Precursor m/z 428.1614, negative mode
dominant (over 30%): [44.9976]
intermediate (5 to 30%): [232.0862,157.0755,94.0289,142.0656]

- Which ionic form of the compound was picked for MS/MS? [M+HCOO]-
- So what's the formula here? C24H21N3O2
- Major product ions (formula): 142.0656 C10H8N-
- Annotation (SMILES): C(c1ccccc1C)n1cccc(C(=O)Nc2cc(C)nc3ccccc23)c1=O
- Instrument: Orbitrap ID-X
- CE: 60% (normalized)
